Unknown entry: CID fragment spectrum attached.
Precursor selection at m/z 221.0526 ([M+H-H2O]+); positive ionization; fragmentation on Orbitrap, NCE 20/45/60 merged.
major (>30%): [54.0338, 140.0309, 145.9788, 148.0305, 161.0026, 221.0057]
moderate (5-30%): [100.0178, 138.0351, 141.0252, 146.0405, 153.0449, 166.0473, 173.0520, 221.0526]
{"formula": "C11H8F2N2O2", "smiles": "Cc1cn(-c2c(F)cccc2F)nc1C(=O)O"}
